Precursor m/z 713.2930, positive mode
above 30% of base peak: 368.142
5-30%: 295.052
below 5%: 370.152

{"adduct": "[2M+Na]+", "neutral_mass": "345.1511", "formula": "C18H23N3O2S", "instrument": "Bruker timsTOF Pro 2", "collision_energy": "stepped 20/40/60 eV"}
